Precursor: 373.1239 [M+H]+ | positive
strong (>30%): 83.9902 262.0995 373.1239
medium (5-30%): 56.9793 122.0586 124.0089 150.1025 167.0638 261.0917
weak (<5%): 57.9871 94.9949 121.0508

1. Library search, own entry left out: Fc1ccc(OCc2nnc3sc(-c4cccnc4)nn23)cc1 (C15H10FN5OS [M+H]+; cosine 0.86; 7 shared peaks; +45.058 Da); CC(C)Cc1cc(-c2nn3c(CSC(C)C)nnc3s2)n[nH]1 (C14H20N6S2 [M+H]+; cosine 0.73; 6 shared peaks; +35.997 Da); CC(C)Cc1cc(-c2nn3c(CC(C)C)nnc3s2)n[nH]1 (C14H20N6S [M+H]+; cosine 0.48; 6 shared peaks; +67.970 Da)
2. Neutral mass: 372.1169
3. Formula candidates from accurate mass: C17H17FN6OS (-0.6 ppm), C21H22Cl2N2 (+1.7 ppm), C19H21ClN4S (-2.5 ppm), C18H19F3O5 (-4.9 ppm); 63 CHNOPSFCl formulas within 5 ppm
4. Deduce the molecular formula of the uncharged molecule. C17H17FN6OS
5. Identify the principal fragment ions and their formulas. 261.0917 C11H13N6S+
6. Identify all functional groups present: benzene ring, pyrazole, aryl fluoride
7. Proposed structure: CC(C)Cc1cc(-c2nn3c(COc4ccc(F)cc4)nnc3s2)n[nH]1
8. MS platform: Orbitrap ID-X, MSn scans merged into one pseudo-MS2
9. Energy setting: NCE 20/30/40/60 merged
